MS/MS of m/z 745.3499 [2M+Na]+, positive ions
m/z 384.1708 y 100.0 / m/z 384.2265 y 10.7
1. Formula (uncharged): C19H24FN3O3
2. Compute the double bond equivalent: 9
3. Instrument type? Bruker timsTOF Pro 2
4. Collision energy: 60 eV
5. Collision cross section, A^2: 268.6
